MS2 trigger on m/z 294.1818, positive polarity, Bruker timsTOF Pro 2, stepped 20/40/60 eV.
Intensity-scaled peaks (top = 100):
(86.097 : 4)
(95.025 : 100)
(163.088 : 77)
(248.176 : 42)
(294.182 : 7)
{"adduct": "[M+H]+", "neutral_mass": "293.1739", "diagnostic_ions": "86.097 = leucine/isoleucine immonium", "formula": "C15H23N3O3", "rdbe": "6", "smiles": "C1(n2ccc(C(=O)NC(CC(C)C)C(=O)O)n2)CCCC1", "name": "2-[(1-cyclopentyl-1H-pyrazol-3-yl)formamido]-4-methylpentanoic acid"}
